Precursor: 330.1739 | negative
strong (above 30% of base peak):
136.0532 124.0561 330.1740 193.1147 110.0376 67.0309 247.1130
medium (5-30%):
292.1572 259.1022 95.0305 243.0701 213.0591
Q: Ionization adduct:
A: [M-H]-
Q: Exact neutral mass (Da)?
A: 331.1808
Q: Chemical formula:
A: C17H22FN5O
Q: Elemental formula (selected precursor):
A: C17H21FN5O-
Q: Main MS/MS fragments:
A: 292.1572 C17H18N5-, 259.1022 C13H12FN4O-, 247.1130 C13H14FN3O-, 193.1147 C11H14FN2-, 136.0532 C6H6N3O-, 124.0561 C7H7FN-, 110.0376 C4H4N3O-, 95.0305 C6H4F-
Q: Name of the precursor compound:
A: N-{1-[5-fluoro-2-(4-methylpiperazin-1-yl)phenyl]ethyl}-1H-pyrazole-3-carboxamide
Q: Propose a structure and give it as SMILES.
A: CC(NC(=O)c1cc[nH]n1)c1cc(F)ccc1N1CCN(C)CC1
Q: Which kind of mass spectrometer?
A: Bruker timsTOF Pro 2
Q: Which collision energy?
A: 40 eV
Q: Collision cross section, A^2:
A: 180.7
